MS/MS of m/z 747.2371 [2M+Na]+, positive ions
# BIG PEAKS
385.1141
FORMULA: C19H17F3N2O2
INSTRUMENT: Bruker timsTOF Pro 2
COLLISION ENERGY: 40 eV
CCS: 259.1
